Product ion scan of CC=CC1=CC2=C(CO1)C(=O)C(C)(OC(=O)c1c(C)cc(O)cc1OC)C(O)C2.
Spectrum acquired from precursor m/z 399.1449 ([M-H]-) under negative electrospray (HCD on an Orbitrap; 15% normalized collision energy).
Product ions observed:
137.0604 2
180.0422 9
181.0500 20
217.0859 100
